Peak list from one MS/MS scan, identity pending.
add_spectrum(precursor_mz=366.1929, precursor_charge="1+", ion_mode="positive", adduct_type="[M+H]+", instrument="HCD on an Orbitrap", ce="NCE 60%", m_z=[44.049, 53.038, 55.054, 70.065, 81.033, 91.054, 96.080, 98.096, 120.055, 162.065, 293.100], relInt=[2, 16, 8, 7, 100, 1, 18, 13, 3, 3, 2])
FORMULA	C20H23N5O2
SMILES	CN1CCC(N(Cc2ccco2)C(=O)c2cccc(-n3cccn3)n2)CC1
